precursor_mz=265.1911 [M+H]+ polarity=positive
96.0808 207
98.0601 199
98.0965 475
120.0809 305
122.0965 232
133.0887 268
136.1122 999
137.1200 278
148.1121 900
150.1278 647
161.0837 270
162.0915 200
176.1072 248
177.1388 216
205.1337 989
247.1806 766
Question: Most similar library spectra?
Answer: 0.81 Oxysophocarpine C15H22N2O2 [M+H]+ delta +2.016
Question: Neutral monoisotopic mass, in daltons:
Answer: 264.1838
Question: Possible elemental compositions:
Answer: C15H24N2O2 (+0.2 ppm), C8H24N8S (-2.4 ppm), C10H25ClN6 (+3.4 ppm), C12H25FN2O3 (-4.2 ppm)
Question: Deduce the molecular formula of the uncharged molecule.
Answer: C15H24N2O2
Question: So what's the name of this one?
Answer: Oxymatrine
Question: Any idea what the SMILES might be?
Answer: O=C1CCCC2C3CCC[N+]4([O-])CCCC(CN12)C34
Question: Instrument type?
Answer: Orbitrap ID-X
Question: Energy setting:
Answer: 60% (normalized)
